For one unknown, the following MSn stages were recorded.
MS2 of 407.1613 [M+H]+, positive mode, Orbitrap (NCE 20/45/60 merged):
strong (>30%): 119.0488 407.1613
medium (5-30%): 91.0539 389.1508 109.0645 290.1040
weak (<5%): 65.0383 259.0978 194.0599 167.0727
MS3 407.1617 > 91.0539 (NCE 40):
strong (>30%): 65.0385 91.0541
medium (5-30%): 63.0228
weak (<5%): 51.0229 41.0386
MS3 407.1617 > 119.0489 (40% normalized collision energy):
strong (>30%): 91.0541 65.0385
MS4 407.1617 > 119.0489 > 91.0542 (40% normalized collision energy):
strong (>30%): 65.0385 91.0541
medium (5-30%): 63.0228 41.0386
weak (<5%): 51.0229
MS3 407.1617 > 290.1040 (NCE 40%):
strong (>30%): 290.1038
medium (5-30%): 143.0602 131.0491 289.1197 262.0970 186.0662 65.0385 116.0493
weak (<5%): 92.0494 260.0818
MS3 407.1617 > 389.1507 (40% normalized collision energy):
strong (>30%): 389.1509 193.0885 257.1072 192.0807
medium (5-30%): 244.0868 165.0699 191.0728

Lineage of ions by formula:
C24H19N6O+ -(C17H12N6O)-> C7H7+
C24H19N6O+ -(C16H12N6)-> C8H7O+ -(CO)-> C7H7+
C24H19N6O+ -(H2O)-> C24H17N6+
Q: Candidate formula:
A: C24H18N6O
Q: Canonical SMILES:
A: Cc1ccccc1C(=O)Nc1ccc(-c2ccc3nnc(-c4ccccn4)n3n2)cc1
